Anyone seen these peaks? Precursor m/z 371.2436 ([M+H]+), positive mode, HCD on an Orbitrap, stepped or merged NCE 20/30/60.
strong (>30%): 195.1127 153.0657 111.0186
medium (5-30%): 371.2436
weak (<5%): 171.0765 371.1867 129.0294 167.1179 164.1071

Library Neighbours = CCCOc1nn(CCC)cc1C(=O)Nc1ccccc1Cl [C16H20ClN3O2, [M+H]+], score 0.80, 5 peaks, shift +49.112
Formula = C21H30N4O2
Fragments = 195.1127 C10H15N2O2+, 153.0657 C7H9N2O2+
Smiles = CCCOc1nn(CCC)cc1C(=O)N1CCN(Cc2ccccc2)CC1
